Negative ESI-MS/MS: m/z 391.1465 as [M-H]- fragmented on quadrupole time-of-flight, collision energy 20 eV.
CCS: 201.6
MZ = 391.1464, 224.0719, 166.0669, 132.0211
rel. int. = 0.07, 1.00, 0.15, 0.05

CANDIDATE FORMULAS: C23H21FN2O3 (+0.4 ppm), C18H21F5N2O2 (+3.7 ppm), C22H26ClFO3 (-4.3 ppm); 133 CHNOPSFCl formulas within 10 ppm
FORMULA: C23H21FN2O3
PRECURSOR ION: C23H20FN2O3-
SMILES: CC1CN(C(=O)Cc2cccc(OCc3cccnc3)c2)c2ccc(F)cc2O1
